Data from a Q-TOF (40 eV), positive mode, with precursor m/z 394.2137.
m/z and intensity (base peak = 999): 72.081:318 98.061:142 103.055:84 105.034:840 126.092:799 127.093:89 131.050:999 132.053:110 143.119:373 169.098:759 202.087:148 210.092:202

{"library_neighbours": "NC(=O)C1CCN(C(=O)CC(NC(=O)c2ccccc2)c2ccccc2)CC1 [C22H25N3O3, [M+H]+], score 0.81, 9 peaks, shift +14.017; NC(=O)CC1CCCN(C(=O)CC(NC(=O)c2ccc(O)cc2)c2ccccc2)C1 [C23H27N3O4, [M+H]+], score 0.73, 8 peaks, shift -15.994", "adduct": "[M+H]+", "neutral_mass": "393.2052", "formula": "C23H27N3O3", "fragments": "210.092 C14H12NO+, 202.087 C12H12NO2+, 169.098 C8H13N2O2+, 143.119 C7H15N2O+, 131.050 C9H7O+, 126.092 C7H12NO+, 105.034 C7H5O+, 72.081 C4H10N+", "groups": "amide, benzene ring, pyrrolidine", "smiles": "C(C(=O)NCCC(=O)N1CCCC1)C(NC(=O)c1ccccc1)c1ccccc1", "name": "N-[3-oxo-3-(pyrrolidin-1-yl)propyl]-3-phenyl-3-(phenylformamido)propanamide"}
